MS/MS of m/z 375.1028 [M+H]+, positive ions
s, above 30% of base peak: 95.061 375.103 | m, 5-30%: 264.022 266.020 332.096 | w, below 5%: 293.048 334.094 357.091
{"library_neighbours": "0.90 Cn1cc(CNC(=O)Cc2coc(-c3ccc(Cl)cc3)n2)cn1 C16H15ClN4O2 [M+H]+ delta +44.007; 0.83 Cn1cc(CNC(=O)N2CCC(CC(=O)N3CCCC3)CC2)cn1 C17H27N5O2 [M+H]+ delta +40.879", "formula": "C18H16ClFN4O2", "precursor_ion": "C18H17ClFN4O2+", "name": "7-chloro-1-cyclopropyl-6-fluoro-N-[(1-methyl-1H-pyrazol-3-yl)methyl]-4-oxo-1,4-dihydroquinoline-3-carboxamide", "smiles": "Cn1ccc(CNC(=O)c2cn(C3CC3)c3cc(Cl)c(F)cc3c2=O)n1", "instrument": "Bruker timsTOF Pro 2", "collision_energy": "20 eV", "ccs": "187.3"}
